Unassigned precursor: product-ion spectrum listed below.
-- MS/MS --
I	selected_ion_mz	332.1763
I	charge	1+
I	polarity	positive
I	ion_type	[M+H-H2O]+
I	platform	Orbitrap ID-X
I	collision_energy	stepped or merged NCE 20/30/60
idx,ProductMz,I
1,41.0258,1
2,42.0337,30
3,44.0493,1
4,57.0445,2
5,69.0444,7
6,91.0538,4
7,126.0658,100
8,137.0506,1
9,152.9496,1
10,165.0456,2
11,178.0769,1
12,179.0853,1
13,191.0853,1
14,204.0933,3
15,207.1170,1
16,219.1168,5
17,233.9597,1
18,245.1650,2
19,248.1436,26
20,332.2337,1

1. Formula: C21H23N3O2
2. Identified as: 4-{[1,1'-biphenyl]-4-yl}-1-[(3-methyl-1,2,4-oxadiazol-5-yl)methyl]piperidin-4-ol
3. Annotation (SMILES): Cc1noc(CN2CCC(O)(c3ccc(-c4ccccc4)cc3)CC2)n1
